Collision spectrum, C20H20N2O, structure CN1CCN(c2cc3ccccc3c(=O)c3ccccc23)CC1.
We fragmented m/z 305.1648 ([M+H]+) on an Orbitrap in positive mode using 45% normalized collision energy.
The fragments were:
strong (>30%): 58.065 70.065 98.084 99.091 179.086 207.081
medium (5-30%): 44.049 56.049 178.078 219.081 248.107 305.165
